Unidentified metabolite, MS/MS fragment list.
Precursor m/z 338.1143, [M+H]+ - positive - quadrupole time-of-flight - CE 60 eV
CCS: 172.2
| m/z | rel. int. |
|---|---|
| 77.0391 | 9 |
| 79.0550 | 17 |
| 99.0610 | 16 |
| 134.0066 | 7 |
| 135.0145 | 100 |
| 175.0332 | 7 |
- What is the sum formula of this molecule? C16H17F2N3OS
- Structural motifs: amide, pyridine, thiazole
- Top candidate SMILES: O=C(NCc1nc(-c2ccccn2)cs1)C1(C(F)F)CCCC1
